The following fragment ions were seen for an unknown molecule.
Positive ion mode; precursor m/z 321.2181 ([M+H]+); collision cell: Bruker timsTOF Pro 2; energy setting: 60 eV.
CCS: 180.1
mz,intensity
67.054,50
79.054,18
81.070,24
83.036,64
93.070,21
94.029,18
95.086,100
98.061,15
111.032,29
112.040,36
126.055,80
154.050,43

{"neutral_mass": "320.2100", "precursor_ion": "C18H29N2O3+", "fragments": "154.050 C7H8NO3+; 126.055 C6H8NO2+; 95.086 C7H11+; 83.036 C4H5NO+; 67.054 C5H7+", "formula": "C18H28N2O3", "rdbe": "6", "groups": "amide; methoxy", "smiles": "COc1cc(CCC(=O)N2CC3(CCCCC3)C2C(C)C)on1"}
